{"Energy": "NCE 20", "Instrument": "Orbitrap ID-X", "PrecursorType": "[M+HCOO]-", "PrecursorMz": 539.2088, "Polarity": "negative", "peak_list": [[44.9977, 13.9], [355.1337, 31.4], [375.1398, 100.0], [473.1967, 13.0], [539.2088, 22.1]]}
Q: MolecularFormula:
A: C26H32F2O7
Q: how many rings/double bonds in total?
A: 10
Q: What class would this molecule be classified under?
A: Pregnane steroids
Q: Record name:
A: fluocinonide
Q: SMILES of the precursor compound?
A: C1(=O)C=CC2(C)C(=C1)C(F)CC1C3CC4OC(C)(C)OC4(C(=O)COC(C)=O)C3(C)CC(O)C12F
